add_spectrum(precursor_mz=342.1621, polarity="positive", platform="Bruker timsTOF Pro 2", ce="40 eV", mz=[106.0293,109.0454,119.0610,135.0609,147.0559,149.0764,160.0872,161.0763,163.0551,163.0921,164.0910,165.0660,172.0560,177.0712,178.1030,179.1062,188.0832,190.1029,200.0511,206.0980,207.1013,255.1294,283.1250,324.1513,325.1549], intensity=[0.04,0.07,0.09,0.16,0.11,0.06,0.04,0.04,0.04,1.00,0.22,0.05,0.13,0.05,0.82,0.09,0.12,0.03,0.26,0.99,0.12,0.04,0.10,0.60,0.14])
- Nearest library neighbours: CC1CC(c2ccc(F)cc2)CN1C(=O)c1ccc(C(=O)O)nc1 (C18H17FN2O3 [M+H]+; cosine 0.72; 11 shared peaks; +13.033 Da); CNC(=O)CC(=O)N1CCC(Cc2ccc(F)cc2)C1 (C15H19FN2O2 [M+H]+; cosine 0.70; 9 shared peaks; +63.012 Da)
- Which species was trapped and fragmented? [M+H]+
- Which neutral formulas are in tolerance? C19H20FN3O2 (+2.5 ppm), C11H24FN5O4S (+4.5 ppm), C15H29Cl2NO3 (+7.0 ppm); 45 CHNOPSFCl formulas within 10 ppm
- Determine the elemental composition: C19H20FN3O2
- Any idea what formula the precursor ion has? C19H21FN3O2+
- What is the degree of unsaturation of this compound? 11
- What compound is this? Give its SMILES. CNC(=O)c1ccc(C(=O)N2CCC(C)C2c2cccc(F)c2)cn1
